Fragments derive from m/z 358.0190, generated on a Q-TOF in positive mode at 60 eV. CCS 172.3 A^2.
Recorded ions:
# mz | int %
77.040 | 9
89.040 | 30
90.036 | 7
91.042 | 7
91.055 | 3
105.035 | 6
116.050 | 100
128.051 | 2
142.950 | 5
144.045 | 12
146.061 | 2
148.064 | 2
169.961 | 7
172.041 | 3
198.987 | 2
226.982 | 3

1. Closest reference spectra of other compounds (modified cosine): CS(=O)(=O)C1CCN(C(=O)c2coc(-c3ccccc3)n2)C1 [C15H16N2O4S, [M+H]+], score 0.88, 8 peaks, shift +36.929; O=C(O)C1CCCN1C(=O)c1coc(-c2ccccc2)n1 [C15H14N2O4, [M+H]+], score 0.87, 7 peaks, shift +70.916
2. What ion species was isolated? [M+H]+
3. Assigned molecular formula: C16H12BrN3O2
4. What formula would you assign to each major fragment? 169.961 C6H5BrN+; 144.045 C9H6NO+; 116.050 C8H6N+; 91.042 C6H5N+; 90.036 C6H4N+; 77.040 C6H5+
5. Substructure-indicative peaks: 77.040 = phenyl
6. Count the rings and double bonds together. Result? 12
7. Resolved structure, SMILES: Cc1cnc(NC(=O)c2coc(-c3ccccc3)n2)c(Br)c1
8. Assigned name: N-(3-bromo-5-methylpyridin-2-yl)-2-phenyl-1,3-oxazole-4-carboxamide
